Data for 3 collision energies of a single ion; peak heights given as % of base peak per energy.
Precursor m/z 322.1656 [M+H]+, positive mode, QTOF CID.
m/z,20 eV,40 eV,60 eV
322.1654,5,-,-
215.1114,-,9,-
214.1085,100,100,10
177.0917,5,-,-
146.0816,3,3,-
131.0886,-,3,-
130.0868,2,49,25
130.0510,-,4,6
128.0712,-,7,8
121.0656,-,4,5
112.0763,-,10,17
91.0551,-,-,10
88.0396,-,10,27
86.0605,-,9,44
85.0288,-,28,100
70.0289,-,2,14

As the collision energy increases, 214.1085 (C10H16NO4+) gives way to 85.0288 (C4H5O2+) as the dominant ion.
1. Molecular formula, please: C17H23NO5
2. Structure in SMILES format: Cc1cccc(OCCCC(=O)N2CCOC(CC(=O)O)C2)c1
3. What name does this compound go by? 2-{4-[4-(3-methylphenoxy)butanoyl]morpholin-2-yl}acetic acid
